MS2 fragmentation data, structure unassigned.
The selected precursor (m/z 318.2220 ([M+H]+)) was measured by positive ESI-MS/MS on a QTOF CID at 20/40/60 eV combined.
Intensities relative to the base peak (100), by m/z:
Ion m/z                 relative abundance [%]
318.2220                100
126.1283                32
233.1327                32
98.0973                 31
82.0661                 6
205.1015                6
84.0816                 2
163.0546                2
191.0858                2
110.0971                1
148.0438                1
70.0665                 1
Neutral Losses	C5H11N (piperidine) to 233.1327
Formula	C15H31N3O2S
Smiles	S(=O)(=O)(NC(C)C)C1CCN(CCCN2CCCCC2)C1
Name	1-[3-(piperidin-1-yl)propyl]-N-(propan-2-yl)pyrrolidine-3-sulfonamide
